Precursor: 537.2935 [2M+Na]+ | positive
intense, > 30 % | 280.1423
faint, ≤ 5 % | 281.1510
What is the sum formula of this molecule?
C15H19N3O
Formula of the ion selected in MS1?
C30H38N6NaO2+
Which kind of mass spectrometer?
Bruker timsTOF Pro 2
CE:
20 eV
Collision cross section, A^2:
225.6
